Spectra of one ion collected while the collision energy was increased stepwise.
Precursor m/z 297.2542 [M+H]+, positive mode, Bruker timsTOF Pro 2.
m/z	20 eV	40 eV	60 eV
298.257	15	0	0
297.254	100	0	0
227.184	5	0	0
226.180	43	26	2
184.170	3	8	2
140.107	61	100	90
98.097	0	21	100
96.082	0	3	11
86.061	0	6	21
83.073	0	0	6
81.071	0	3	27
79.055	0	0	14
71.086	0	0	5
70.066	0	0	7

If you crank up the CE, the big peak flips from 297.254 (C17H33N2O2+) to 98.097 (C6H12N+).
1. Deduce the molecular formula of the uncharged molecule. C17H32N2O2
2. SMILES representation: CC(=O)N1CCN(CCCCC2CCOCC2)C(C)(C)C1
